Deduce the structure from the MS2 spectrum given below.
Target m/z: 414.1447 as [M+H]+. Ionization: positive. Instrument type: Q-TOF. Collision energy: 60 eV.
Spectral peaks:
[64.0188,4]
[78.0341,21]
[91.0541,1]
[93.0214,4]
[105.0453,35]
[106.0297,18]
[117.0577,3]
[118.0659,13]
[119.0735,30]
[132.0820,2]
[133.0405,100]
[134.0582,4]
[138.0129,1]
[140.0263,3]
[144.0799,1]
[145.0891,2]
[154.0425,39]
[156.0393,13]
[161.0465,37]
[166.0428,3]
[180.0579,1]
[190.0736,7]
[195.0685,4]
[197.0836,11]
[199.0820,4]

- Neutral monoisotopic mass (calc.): 413.1367
- What's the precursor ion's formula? C19H21ClN7O2+
- To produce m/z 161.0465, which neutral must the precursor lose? C12H16ClN3O
- Which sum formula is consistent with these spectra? C19H20ClN7O2
- Identify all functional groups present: amide; aniline nitrogen; benzene ring; pyridine; piperazine; aryl chloride
- Identify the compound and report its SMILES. Cn1nnc2cc(C(=O)NCC(=O)N3CCN(c4ccc(Cl)cc4)CC3)cnc21
